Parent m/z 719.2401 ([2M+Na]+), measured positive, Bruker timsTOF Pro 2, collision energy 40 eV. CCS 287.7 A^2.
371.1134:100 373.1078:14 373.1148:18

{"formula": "C18H21ClN2O3", "fragments": "371.1134 C18H21ClN2NaO3+"}
